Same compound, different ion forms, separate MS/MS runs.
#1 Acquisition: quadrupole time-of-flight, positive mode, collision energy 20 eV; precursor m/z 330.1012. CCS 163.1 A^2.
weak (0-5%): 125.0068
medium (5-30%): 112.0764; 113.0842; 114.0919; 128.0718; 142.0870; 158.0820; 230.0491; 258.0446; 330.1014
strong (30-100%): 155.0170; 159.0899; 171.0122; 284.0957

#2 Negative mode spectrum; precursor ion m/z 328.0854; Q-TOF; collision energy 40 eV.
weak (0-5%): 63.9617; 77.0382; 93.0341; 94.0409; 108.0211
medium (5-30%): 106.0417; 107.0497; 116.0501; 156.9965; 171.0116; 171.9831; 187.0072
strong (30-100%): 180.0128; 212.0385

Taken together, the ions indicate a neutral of 329.0939 from 330.1012 as [M+H]+; 329.0927 from 328.0854 as [M-H]-.
Question: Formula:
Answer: C14H19NO6S
Question: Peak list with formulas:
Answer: from the [M+H]+ precursor, 284.0957 C13H18NO4S+; 258.0446 C10H12NO5S+; 171.0122 C7H7O3S+; 159.0899 C7H13NO3+; 155.0170 C7H7O2S+
Question: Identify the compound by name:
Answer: 4-(2-methoxybenzenesulfonyl)-6,6-dimethylmorpholine-3-carboxylic acid
Question: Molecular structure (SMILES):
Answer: COc1ccccc1S(=O)(=O)N1CC(C)(C)OCC1C(=O)O
